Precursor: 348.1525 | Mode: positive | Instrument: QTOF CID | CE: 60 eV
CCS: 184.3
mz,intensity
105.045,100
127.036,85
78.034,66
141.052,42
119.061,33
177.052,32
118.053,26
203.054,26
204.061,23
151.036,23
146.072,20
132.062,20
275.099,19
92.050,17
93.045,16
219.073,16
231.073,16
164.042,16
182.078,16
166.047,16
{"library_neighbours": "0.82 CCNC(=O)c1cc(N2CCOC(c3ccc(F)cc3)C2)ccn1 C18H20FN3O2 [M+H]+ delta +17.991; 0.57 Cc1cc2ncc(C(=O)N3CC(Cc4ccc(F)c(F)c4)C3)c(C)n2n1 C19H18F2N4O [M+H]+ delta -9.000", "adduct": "[M+H]+", "formula": "C18H19F2N3O2", "fragments": "151.036 C9H5F2+; 141.052 C8H7F2+; 127.036 C7H5F2+; 119.061 C7H7N2+; 78.034 C5H4N+", "smiles": "CCNC(=O)c1cc(N2CCOC(c3ccc(F)c(F)c3)C2)ccn1", "name": "4-[2-(3,4-difluorophenyl)morpholin-4-yl]-N-ethylpyridine-2-carboxamide"}
